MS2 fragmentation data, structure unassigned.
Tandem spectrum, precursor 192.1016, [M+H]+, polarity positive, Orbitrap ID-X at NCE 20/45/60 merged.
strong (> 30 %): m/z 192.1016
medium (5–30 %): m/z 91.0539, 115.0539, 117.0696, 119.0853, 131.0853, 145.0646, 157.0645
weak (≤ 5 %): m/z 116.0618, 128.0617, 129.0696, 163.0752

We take [M+H]+, so the intact neutral weighs 192.1016 - 1.0073 = 191.0943 Da.
Q: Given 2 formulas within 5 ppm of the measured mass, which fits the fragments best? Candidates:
C11H13NO2 -1.6 ppm, 94%
C6H14ClN5 +2.9 ppm, 0%
C11H13NO2 explains m/z 91.0539 as C7H7+, a fragment for which C6H14ClN5 has no subformula.
Most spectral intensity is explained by C11H13NO2; it sits at -1.6 ppm with RDBE 6.
Can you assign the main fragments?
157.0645 C11H9O+, loss of H5NO
145.0646 C10H9O+, loss of CH5NO
131.0853 C10H11+, loss of CH3NO2
119.0853 C9H11+, loss of C2H3NO2
117.0696 C9H9+, loss of C2H5NO2
115.0539 C9H7+, loss of C2H7NO2
91.0539 C7H7+, loss of C4H7NO2; benzyl/tropylium
Match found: C11H13NO2 / O=C(O)c1ccc2c(c1)CCNCC2
